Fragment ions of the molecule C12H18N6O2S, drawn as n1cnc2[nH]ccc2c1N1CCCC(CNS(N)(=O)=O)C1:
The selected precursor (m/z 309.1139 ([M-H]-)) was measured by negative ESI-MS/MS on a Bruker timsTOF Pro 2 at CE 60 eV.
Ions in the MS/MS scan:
77.9653 : 29 <NO2S-> / 91.0303 : 33 / 117.0329 : 25 / 132.0443 : 100 / 145.0520 : 67 <C7H5N4-> / 157.0520 : 71 <C8H5N4-> / 171.0684 : 96 <C9H7N4-> / 230.1417 : 75 <C12H16N5->
